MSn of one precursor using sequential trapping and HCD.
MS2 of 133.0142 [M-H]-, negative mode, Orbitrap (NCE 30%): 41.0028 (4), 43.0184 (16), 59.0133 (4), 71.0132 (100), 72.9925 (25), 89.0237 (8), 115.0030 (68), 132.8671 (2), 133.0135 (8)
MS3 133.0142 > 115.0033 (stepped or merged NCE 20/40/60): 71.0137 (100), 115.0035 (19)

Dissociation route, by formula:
C4H5O5- -(H2O)-> C4H3O4-
{"formula": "C4H6O5", "smiles": "O=C(O)CC(O)C(=O)O", "name": "malic acid", "reported_from": "Vaccinium macrocarpon, Caenorhabditis elegans, Rheum rhabarbarum, among others"}
